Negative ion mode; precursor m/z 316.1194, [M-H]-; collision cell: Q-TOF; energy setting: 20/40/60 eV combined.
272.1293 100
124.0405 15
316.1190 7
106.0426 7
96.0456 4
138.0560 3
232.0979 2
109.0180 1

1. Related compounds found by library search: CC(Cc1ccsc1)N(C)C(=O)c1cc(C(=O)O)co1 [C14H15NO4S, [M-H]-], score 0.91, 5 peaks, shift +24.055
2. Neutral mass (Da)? 317.1263
3. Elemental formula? C17H19NO5
4. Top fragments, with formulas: 272.1293 C16H18NO3-, 124.0405 C6H6NO2-, 106.0426 C7H6O-, 96.0456 C5H6NO-
5. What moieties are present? carboxylic acid, amide, methoxy, benzene ring, furan
6. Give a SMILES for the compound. COc1ccccc1CC(C)N(C)C(=O)c1cc(C(=O)O)co1
